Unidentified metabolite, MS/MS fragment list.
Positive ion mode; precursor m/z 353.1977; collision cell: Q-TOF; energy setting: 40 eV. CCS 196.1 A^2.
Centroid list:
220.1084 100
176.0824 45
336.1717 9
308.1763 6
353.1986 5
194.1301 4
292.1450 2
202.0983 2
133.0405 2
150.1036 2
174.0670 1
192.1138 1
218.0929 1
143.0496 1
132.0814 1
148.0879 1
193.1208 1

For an [M+H]+ ion, the uncharged species has mass 353.1977 - 1.0073 = 352.1904 Da.
40 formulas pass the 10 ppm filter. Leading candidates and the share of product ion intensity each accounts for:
C20H24N4O2 +1.4 ppm, 100%
C17H25FN4O3 -1.8 ppm, 100%
C18H29N2O3P -3.3 ppm, 100%
C19H29ClN2O2 -3.8 ppm, 99%
C13H21FN10O +5.8 ppm, 100%
Equal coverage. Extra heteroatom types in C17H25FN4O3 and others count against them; C20H24N4O2 stands (+1.4 ppm, RDBE 11).
Formulas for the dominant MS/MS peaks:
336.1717 C20H22N3O2+, loss of ammonia (H3N)
308.1763 C19H22N3O+, loss of formamide (or NH3 + CO) (CH3NO)
220.1084 C11H14N3O2+, loss of C9H11N
194.1301 C10H16N3O+, loss of C10H9NO
176.0824 C9H10N3O+, loss of C11H15NO
Rough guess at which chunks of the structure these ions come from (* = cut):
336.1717 *C1(C(=O)Nc2ccc(N3CCOCC3)nc2C)Cc2ccccc2C1
220.1084 *C(=O)Nc1ccc(N2CCOCC2)nc1C
194.1301 *Nc1ccc(N2CCOCC2)nc1C
176.0824 *Nc1ccc(N2CCOCC2)nc1*
The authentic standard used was 2-amino-N-[2-methyl-6-(morpholin-4-yl)pyridin-3-yl]-2,3-dihydro-1H-indene-2-carboxamide, C20H24N4O2, SMILES Cc1nc(N2CCOCC2)ccc1NC(=O)C1(N)Cc2ccccc2C1.
